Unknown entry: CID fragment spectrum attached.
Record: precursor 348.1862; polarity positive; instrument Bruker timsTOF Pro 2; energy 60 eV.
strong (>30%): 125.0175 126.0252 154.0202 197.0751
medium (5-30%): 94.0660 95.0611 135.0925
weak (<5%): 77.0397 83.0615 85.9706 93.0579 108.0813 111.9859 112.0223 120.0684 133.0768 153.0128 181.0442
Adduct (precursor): [M+H]+. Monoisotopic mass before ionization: 347.1780. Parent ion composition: C17H26N5OS+. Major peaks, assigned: 197.0751 C9H13N2OS+; 126.0252 C5H6N2S+; 125.0175 C5H5N2S+. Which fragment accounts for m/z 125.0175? C5H5N2S+. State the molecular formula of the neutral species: C17H25N5OS. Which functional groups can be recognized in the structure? urea; pyrrolidine; pyrazole; thiazole. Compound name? 2-(1-methyl-1H-pyrazol-4-yl)-N-[2-methyl-4-(2-methylpropyl)-1,3-thiazol-5-yl]pyrrolidine-1-carboxamide. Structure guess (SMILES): Cc1nc(CC(C)C)c(NC(=O)N2CCCC2c2cnn(C)c2)s1.
